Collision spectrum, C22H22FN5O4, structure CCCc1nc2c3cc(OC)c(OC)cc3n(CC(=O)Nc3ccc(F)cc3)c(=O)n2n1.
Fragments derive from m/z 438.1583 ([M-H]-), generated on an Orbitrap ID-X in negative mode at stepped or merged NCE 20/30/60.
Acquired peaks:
379.1425,10  336.1242,10  327.1075,27  301.1285,100 [C15H17N4O3-]  273.1335,94 [C14H17N4O2-]  258.1102,58 [C13H14N4O2-]  257.1025,86 [C13H13N4O2-]  257.0682,7  243.0868,42 [C12H11N4O2-]  242.0791,24 [C12H10N4O2-]  215.0920,6 [C11H11N4O-]  110.0402,8 [C6H5FN-]
